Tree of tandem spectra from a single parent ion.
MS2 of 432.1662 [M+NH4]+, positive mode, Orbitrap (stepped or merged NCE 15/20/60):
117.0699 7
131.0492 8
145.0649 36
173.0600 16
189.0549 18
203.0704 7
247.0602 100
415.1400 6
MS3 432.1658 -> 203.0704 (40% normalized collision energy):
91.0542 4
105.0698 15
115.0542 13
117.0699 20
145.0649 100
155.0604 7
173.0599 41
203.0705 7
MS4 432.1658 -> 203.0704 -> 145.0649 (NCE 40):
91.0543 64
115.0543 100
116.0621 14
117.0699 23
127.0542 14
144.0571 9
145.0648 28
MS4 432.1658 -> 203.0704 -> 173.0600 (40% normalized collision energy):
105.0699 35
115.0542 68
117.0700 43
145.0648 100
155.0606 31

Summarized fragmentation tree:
C22H26NO8+ -(C10H15NO5)-> C12H11O3+ -(C2H2O2)-> C10H9O+
C22H26NO8+ -(C10H15NO5)-> C12H11O3+ -(CH2O)-> C11H9O2+
formula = C22H22O8
np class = Shikimates and Phenylpropanoids / Lignans
smiles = COc1cc(C2c3cc4c(c(O)c3CC3COC(=O)C32)OCO4)cc(OC)c1OC
name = beta-Peltatin
